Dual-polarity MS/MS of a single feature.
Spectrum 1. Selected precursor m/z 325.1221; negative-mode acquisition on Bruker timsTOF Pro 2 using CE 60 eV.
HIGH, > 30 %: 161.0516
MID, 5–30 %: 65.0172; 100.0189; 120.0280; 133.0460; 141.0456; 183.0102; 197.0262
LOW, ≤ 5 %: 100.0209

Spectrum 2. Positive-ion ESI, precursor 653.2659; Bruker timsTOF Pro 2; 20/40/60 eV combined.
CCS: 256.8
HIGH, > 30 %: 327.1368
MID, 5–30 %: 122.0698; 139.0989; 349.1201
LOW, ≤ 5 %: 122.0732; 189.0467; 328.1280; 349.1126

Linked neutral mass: 326.1294 from 325.1221 as [M-H]-; 326.1293 from 653.2659 as [2M+H]+
Which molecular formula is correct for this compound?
C16H15FN6O
Major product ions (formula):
from the [M-H]- precursor, 161.0516 C9H6FN2-, 141.0456 C9H5N2-
Putative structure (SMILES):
O=C(NCc1nnc2n1CCC2)c1cc(-c2ccc(F)cc2)[nH]n1
